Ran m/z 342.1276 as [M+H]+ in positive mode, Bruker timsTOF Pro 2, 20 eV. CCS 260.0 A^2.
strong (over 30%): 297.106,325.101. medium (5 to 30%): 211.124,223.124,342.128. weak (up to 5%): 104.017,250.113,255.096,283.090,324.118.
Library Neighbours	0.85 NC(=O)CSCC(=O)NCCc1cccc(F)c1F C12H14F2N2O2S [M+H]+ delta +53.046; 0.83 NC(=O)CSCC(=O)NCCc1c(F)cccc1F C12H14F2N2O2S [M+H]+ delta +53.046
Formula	C18H19N3O2S
Fragments	325.101 C18H17N2O2S+; 297.106 C17H17N2OS+; 255.096 C15H15N2S+; 223.124 C15H15N2+; 211.124 C14H15N2+
Neutral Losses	H3N (ammonia) to 325.101; CH3NO (formamide (or NH3 + CO)) to 297.106
Smiles	O=C(N)CSCC(=O)Nc1ccc2c(c1)c1ccccc1n2CC
